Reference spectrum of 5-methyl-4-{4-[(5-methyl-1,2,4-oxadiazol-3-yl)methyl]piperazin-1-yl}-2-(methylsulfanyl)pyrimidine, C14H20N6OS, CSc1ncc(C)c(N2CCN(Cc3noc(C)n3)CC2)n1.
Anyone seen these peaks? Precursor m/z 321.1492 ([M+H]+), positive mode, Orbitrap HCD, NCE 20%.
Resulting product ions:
**big peaks [over 30%]** 237.1169 [C11H17N4S+] 321.1491 [C14H21N6OS+]
**mid-size peaks [5 to 30%]** 182.0747 [C8H12N3S+] 208.0904 [C10H14N3S+]
